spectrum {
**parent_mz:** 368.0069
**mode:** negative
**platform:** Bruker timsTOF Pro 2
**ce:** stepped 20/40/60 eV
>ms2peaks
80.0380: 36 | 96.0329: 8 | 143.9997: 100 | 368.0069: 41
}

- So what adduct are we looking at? [M-H]-
- So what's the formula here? C14H16BrN3O2S
- Moieties: aniline nitrogen; sulfonamide; benzene ring; pyrazole; aryl bromide
- SMILES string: Cc1[nH]ncc1S(=O)(=O)N1CC(C)(C)c2cccc(Br)c21
